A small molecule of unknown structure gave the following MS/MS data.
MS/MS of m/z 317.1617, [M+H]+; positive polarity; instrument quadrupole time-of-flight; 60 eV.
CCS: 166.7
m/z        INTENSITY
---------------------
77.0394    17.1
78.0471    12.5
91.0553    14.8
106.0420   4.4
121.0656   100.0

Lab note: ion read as [M+H]+, so M = 317.1617 - 1.0073 = 316.1544 Da.
Q: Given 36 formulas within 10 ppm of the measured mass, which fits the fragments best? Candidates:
C16H20N4O3 +2.8 ppm, 100%
C12H25FO8 +3.4 ppm, 100%
C16H28O2S2 +4.3 ppm, 100%
C15H24O7 +7.0 ppm, 100%
C21H20N2O -9.9 ppm, 100%
Fragment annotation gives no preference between C16H20N4O3 and C15H24O7; C16H20N4O3 is the formula (+2.8 ppm, RDBE 9).
What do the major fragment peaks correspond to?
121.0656 C8H9O+, loss of C8H12N4O2; methoxybenzyl
91.0553 C7H7+, loss of C9H14N4O3; benzyl/tropylium
78.0471 C6H6+, loss of C10H15N4O3
77.0394 C6H5+, loss of C10H16N4O3; phenyl
Each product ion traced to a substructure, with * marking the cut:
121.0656 *Cc1ccc(OC)cc1
91.0553 *Cc1ccc(*)cc1
78.0471 *c1ccc(*)cc1
77.0394 *c1ccc(*)cc1
These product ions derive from COc1ccc(CN2CCCN(c3nnc(C)o3)CC2=O)cc1, molecular formula C16H20N4O3.
